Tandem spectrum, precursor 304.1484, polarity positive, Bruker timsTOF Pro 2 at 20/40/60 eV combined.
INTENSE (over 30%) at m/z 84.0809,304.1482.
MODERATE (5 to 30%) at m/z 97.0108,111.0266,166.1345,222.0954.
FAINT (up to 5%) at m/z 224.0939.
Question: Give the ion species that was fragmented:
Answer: [M+H]+
Question: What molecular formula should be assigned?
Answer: C16H21N3OS
Question: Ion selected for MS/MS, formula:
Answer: C16H22N3OS+
Question: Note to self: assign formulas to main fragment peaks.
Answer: 222.0954 C12H16NOS+, 97.0108 C5H5S+, 84.0809 C5H10N+
Question: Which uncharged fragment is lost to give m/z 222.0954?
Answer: C4H6N2
Question: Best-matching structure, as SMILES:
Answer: Cc1cnn(C2CCCN(C(=O)CCc3ccsc3)C2)c1
